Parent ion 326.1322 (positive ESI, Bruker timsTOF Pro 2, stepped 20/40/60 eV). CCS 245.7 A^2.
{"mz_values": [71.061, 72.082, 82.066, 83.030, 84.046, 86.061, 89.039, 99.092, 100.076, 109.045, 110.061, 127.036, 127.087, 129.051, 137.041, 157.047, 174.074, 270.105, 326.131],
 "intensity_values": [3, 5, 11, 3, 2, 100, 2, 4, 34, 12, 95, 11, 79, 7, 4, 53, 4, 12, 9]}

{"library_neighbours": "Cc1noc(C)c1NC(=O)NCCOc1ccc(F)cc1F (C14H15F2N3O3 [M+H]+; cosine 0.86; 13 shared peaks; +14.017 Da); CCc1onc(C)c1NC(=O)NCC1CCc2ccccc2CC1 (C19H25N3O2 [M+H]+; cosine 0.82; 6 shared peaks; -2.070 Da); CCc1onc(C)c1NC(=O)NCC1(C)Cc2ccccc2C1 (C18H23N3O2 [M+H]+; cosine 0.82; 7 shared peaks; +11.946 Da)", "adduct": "[M+H]+", "candidate_formulas": "C10H21ClFN7S (-0.8 ppm), C15H17F2N3O3 (+3.5 ppm), C23H16FN (-5.4 ppm), C10H18ClF2N7O (+6.1 ppm), C12H24ClN3O3S (+6.9 ppm); 46 CHNOPSFCl formulas within 10 ppm", "formula": "C15H17F2N3O3", "fragments": "270.105 C12H14F2N3O2+, 157.047 C8H7F2O+, 127.087 C6H11N2O+, 127.036 C7H5F2+, 110.061 C6H8NO+", "rdbe": "8", "smiles": "Fc1cc(O)cc(F)c1CCNC(=O)Nc1c(C)noc1CC"}
